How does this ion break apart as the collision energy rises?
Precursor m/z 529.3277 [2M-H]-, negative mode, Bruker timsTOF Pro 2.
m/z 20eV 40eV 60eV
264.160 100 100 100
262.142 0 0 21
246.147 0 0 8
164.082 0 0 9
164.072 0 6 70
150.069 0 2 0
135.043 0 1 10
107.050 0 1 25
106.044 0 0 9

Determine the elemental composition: C15H23NO3
What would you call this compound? N-(3-ethyl-2-hydroxypentyl)-3-hydroxy-4-methylbenzamide
Propose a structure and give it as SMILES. CCC(CC)C(O)CNC(=O)c1ccc(C)c(O)c1
